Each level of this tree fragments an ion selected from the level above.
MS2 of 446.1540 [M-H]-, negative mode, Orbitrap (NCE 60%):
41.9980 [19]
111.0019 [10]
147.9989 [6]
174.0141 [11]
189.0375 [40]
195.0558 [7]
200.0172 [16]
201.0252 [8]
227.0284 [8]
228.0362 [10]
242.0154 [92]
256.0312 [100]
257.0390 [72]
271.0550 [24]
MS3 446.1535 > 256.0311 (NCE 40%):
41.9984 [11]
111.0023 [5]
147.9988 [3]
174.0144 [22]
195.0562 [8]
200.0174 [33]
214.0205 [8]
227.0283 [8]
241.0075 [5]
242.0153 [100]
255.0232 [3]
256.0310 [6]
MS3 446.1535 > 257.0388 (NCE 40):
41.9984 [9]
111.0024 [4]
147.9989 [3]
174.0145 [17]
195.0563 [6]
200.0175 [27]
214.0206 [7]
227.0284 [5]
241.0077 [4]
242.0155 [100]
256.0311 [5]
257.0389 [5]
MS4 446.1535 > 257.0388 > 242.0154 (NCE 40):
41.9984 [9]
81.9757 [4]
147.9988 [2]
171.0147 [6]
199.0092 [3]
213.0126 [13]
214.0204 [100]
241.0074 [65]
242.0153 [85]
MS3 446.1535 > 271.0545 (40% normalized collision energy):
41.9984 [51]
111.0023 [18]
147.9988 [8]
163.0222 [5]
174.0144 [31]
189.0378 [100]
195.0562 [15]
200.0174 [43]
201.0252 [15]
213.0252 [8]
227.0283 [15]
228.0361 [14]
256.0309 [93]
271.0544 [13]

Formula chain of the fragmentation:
C25H24N3O3S- -(C12H16NO)-> C13H8N2O2S-
C25H24N3O3S- -(C12H15NO)-> C13H9N2O2S- -(CH3)-> C12H6N2O2S-
C25H24N3O3S- -(C11H13NO)-> C14H11N2O2S-
formula	C25H25N3O3S
smiles	CCc1cccc(CC)c1NC(=O)Cn1cnc2scc(-c3ccc(OC)cc3)c2c1=O
